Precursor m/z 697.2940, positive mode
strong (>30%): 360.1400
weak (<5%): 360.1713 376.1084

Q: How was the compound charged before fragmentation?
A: [2M+Na]+
Q: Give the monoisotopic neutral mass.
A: 337.1514
Q: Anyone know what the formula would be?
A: C16H18F3N5
Q: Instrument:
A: Bruker timsTOF Pro 2
Q: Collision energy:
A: 60 eV
Q: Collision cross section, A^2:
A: 245.2
